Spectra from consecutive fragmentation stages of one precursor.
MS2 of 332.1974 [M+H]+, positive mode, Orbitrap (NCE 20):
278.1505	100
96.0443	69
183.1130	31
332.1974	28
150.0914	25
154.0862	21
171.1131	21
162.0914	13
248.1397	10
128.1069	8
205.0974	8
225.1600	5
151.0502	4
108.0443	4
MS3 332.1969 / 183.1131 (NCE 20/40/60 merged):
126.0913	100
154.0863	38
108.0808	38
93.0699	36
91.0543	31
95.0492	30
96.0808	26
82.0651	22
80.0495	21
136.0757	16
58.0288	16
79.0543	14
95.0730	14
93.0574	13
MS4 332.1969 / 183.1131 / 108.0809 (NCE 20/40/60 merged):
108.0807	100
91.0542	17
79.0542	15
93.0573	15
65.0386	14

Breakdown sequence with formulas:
C18H26N3O3+, minus C9H11NO gives C9H15N2O2+, minus C2H5NO2 gives C7H10N+
Q: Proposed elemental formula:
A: C18H25N3O3
Q: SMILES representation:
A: O=C(NCc1ccc(OCC2CC2)nc1)N1CCC2(CCO2)CC1
Q: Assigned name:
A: N-{[6-(cyclopropylmethoxy)pyridin-3-yl]methyl}-1-oxa-7-azaspiro[3.5]nonane-7-carboxamide
